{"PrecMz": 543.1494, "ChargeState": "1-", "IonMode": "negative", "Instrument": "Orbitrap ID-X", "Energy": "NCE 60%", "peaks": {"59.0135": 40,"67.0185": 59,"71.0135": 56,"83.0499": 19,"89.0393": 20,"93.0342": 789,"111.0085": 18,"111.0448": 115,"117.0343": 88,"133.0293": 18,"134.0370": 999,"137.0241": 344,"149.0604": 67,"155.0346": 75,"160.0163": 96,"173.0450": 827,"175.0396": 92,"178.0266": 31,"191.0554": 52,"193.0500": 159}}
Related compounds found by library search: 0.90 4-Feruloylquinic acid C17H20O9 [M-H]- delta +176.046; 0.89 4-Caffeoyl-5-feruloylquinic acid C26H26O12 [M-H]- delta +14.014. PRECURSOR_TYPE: [M-H]-. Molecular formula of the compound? C27H28O12. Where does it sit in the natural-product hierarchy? Shikimates and Phenylpropanoids / Phenylpropanoids (C6-C3). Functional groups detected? carboxylic acid, ester, phenol, alcohol, methoxy, benzene ring. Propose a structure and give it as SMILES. COc1cc(C=CC(=O)OC2CC(O)(C(=O)O)CC(O)C2OC(=O)C=Cc2ccc(O)c(OC)c2)ccc1O. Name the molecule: 4,5-Diferuloylquinic acid.
